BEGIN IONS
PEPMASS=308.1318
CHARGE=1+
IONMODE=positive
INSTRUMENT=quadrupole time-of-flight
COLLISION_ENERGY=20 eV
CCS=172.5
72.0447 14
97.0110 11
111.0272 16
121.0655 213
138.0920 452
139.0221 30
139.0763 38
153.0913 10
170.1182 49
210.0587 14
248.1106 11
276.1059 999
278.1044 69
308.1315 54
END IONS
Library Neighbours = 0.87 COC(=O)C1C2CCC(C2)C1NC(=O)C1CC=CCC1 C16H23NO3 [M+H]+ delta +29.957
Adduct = [M+H]+
Formula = C16H21NO3S
Fragments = 276.1059 C15H18NO2S+, 138.0920 C8H12NO+, 121.0655 C8H9O+
Neutral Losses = CH4O (methanol) to 276.1059
Groups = ester; amide; methoxy; thiophene
Smiles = COC(=O)C1C2CCC(C2)C1NC(=O)CCc1ccsc1
